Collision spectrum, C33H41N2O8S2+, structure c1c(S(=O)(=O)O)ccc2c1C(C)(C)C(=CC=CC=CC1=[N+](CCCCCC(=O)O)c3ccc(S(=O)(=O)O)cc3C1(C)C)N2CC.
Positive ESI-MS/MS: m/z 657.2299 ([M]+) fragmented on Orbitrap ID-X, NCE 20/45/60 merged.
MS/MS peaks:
69.0697 46 C5H9+
182.0965 19 C13H12N+
195.1043 25
221.1201 22
224.0378 27 C10H10NO3S+
238.0534 24 C11H12NO3S+
252.0690 100 C12H14NO3S+
278.0850 32 C14H16NO3S+
302.0850 53 C16H16NO3S+
318.0793 19 C16H16NO4S+
338.1059 30 C16H20NO5S+
657.2319 29 C33H41N2O8S2+
